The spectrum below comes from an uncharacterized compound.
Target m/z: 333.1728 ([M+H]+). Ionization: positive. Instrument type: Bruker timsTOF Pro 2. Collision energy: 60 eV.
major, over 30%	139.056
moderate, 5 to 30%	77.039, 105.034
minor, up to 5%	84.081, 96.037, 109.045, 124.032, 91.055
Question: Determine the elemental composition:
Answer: C17H21FN4O2
Question: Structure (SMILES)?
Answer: COc1ccc(CCC(=O)N2CCCC2Cn2ccnn2)cc1F
